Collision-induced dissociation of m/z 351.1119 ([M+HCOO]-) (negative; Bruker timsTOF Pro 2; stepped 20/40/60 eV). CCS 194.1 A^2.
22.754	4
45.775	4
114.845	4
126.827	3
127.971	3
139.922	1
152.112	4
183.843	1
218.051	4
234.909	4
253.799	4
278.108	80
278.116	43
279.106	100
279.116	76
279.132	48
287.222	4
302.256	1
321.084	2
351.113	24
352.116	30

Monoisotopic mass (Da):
306.1135
Identify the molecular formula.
C16H19ClN2O2
Peak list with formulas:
279.106 C15H18ClNO2-, 218.051 C13H11ClO-
What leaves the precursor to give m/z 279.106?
C2H2NO2
Putative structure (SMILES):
NC(=O)C1CCCC(C(=O)N2CCc3cc(Cl)ccc32)C1
